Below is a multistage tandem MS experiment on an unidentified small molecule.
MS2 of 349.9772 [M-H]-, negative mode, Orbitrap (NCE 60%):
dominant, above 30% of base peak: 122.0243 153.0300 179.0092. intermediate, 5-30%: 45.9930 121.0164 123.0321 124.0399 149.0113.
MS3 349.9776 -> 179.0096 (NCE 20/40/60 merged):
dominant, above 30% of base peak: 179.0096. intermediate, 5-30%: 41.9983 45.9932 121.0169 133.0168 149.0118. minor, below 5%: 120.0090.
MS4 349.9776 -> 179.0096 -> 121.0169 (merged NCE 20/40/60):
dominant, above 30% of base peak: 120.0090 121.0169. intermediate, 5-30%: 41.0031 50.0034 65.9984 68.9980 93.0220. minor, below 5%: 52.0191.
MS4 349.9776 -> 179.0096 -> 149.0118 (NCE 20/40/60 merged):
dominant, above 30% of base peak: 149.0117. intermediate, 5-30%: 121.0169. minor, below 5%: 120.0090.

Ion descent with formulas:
C13H9BrN3O4- -(C6H6BrN)-> C7H3N2O4- -(CNO2)-> C6H3NO2-
C13H9BrN3O4- -(C6H6BrN)-> C7H3N2O4- -(NO)-> C7H3NO3-
Formula: C13H10BrN3O4
Smiles: O=C(Nc1ccc([N+](=O)[O-])cc1O)Nc1ccccc1Br
